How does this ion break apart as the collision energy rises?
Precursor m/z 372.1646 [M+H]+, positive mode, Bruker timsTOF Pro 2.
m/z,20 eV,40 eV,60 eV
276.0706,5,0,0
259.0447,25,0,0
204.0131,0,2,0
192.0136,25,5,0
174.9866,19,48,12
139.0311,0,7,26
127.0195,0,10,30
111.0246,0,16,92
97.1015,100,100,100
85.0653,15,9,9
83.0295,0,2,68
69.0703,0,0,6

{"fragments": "259.0447 C11H12FO4S+; 192.0136 C6H7FNO3S+; 174.9866 C6H4FO3S+; 111.0246 C6H4FO+; 97.1015 C7H13+; 85.0653 C5H9O+; 83.0295 C5H4F+", "formula": "C18H26FNO4S", "smiles": "CC1(C)CCCC1NS(=O)(=O)c1ccc(OC2CCOCC2)c(F)c1"}
